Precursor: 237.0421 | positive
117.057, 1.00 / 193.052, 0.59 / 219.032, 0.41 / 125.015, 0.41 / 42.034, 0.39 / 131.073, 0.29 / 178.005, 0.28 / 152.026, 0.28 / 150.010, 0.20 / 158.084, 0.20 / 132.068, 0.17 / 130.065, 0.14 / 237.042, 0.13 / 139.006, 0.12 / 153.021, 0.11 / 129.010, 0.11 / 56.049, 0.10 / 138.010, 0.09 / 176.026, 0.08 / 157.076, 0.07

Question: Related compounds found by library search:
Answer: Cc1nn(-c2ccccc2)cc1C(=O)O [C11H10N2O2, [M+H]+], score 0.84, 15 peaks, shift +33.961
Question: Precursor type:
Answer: [M+H]+
Question: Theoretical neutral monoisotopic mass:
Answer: 236.0353
Question: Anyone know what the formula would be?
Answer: C11H9ClN2O2
Question: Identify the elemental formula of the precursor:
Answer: C11H10ClN2O2+
Question: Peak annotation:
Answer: 219.032 C11H8ClN2O+; 193.052 C10H10ClN2+; 125.015 C7H6Cl+
Question: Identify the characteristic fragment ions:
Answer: 125.015 = chlorobenzyl
Question: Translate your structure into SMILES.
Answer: c1cc(-n2cc(C(=O)O)c(C)n2)ccc1Cl
Question: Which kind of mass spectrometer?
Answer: Orbitrap ID-X
Question: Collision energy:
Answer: 45% (normalized)
